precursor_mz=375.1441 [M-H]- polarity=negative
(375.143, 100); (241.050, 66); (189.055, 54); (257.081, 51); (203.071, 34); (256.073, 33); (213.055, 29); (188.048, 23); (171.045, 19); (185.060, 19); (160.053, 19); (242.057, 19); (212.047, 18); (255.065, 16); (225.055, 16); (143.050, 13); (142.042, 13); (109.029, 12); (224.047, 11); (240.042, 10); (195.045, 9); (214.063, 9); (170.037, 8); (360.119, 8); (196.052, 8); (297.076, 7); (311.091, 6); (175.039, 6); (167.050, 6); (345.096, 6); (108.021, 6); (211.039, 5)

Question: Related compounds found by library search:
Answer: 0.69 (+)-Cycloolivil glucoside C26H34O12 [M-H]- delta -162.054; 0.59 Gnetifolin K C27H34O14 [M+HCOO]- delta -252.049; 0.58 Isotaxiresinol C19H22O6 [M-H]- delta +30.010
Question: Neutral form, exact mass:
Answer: 376.1522
Question: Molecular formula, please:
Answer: C20H24O7
Question: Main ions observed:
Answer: 257.081 C15H13O4-, 256.073 C15H12O4-, 241.050 C14H9O4-, 213.055 C13H9O3-, 203.071 C12H11O3-, 189.055 C11H9O3-, 188.048 C11H8O3-, 171.045 C11H7O2-
Question: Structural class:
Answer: 9,9p-dihydroxyaryltetralin lignans
Question: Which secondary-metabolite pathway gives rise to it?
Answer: Shikimates and Phenylpropanoids > Lignans > Arylnaphthalene and aryltetralin lignans
Question: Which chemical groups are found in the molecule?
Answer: phenol; alcohol; methoxy; benzene ring
Question: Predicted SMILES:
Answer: COc1cc(C2c3cc(O)c(OC)cc3CC(O)(CO)C2CO)ccc1O
Question: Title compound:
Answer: Cycloolivil
Question: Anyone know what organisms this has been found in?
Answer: Cerbera manghas, Olea capensis, Stereospermum kunthianum, Olea europaea, among others
Question: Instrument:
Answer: Orbitrap ID-X, MSn scans merged into one pseudo-MS2
Question: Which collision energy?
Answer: merged NCE 20/40/45/60
